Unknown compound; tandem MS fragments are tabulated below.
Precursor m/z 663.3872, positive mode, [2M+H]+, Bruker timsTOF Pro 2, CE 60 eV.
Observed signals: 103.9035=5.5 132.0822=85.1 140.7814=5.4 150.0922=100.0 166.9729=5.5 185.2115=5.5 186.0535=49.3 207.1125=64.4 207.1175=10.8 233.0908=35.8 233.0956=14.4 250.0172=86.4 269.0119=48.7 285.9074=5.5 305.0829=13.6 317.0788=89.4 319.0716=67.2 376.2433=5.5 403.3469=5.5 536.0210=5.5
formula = C18H25N3O3
smiles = O=C(NCC(=O)N1CC(CO)c2ccccc21)NC1CCCCC1
